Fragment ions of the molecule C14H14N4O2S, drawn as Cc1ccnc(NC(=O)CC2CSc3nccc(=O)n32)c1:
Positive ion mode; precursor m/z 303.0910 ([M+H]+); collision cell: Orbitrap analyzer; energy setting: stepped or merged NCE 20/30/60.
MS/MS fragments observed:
{"peakList": [[68.013,8,"C3H2NO+"],[80.049,5,"C5H6N+"],[108.044,60],[109.076,28,"C6H9N2+"],[110.060,12],[132.068,5,"C8H8N2+"],[134.047,6,"C7H6N2O+"],[135.055,5,"C7H7N2O+"],[145.076,3,"C9H9N2+"],[146.084,3,"C9H10N2+"],[147.091,72,"C9H11N2+"],[167.027,28,"C7H7N2OS+"],[175.087,81,"C10H11N2O+"],[195.022,100,"C8H7N2O2S+"],[285.081,2,"C14H13N4OS+"],[303.091,74,"C14H15N4O2S+"]]}
